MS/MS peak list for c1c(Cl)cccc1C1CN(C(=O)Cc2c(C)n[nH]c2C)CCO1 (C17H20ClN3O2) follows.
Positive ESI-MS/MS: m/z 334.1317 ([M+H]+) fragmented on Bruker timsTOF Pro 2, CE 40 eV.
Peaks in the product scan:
strong (>30%): 109.077
medium (5-30%): 108.045 137.072 198.068
weak (<5%): 68.050 334.132
